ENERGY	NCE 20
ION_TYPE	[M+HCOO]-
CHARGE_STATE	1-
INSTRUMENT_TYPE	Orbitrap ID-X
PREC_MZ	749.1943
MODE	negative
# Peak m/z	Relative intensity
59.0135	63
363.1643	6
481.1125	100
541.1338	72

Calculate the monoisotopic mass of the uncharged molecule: 704.1952. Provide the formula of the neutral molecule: C33H36O17. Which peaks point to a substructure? 59.0135 = acetate or sugar cross-ring ion. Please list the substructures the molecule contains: ester; phenol; alcohol; methoxy; glycoside; benzene ring. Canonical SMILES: c1(O)cc2oc(-c3ccc(OC4OC(CO)C(O)C(O)C4O)cc3)cc(=O)c2c(OC)c1C1OCC(OC(C)=O)C(OC(C)=O)C1OC(C)=O.
